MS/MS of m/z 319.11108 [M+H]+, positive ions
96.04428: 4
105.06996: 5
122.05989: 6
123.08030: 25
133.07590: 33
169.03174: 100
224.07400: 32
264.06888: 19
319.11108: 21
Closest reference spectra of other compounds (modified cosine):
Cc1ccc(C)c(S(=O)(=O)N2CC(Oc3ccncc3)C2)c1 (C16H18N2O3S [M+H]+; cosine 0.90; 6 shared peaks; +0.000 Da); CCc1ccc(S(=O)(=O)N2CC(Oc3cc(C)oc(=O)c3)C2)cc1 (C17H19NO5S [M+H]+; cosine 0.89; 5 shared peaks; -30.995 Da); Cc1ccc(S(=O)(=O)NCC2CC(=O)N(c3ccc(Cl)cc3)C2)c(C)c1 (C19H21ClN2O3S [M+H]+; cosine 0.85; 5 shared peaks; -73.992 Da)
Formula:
C16H18N2O3S
Fragment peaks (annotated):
224.07400 C11H14NO2S+; 169.03174 C8H9O2S+; 133.07590 C8H9N2+; 122.05989 C7H8NO+; 105.06996 C8H9+
Q: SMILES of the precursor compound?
Cc1ccc(S(=O)(=O)N2CC(Oc3cccnc3)C2)cc1C
Instrument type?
Orbitrap ID-X
CE:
NCE 30%
